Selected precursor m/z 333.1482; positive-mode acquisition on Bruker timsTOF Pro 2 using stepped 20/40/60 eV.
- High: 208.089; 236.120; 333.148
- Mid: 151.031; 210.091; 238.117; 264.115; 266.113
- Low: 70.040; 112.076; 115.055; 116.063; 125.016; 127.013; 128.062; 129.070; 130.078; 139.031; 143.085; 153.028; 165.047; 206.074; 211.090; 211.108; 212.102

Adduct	[M+H]+
Fragments	236.120 C14H19ClN+; 210.091 C14H12NO+; 208.089 C12H15ClN+
Formula	C17H21ClN4O
Groups	amide; benzene ring; piperidine; aryl chloride
Smiles	CC(C(=O)N1CCC(C)(c2cccc(Cl)c2)CC1)n1cncn1
